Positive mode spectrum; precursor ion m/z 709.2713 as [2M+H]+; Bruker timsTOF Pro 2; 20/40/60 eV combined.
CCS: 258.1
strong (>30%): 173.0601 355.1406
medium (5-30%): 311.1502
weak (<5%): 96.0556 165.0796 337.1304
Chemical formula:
C18H18N4O4
Annotate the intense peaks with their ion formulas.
355.1406 C18H19N4O4+, 337.1304 C18H17N4O3+, 311.1502 C17H19N4O2+, 173.0601 C11H9O2+
Structure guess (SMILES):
Cc1cc2occ(C(=O)N3Cc4nnc(C)n4CC3C(=O)O)c2cc1C
